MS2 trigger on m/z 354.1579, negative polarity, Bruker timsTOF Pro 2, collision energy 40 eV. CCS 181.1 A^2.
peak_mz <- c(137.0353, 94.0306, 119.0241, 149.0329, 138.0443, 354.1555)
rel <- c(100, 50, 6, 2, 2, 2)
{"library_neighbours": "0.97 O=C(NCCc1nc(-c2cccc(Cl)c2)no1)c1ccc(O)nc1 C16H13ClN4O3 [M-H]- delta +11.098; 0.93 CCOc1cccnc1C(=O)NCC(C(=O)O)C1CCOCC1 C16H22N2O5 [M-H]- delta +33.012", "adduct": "[M-H]-", "formula": "C18H21N5O3", "smiles": "O=C(NCCC(=O)N1CCN(c2ccccn2)CC1)c1ccc(O)nc1", "name": "6-hydroxy-N-{3-oxo-3-[4-(pyridin-2-yl)piperazin-1-yl]propyl}pyridine-3-carboxamide"}
